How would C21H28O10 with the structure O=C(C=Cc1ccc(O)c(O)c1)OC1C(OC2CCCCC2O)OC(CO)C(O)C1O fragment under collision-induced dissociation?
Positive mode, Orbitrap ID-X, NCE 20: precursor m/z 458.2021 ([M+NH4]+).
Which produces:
strong (>30%): 163.0392 [C9H7O3+] 325.0920 [C15H17O8+]
weak (<5%): 307.0818 [C15H15O7+]
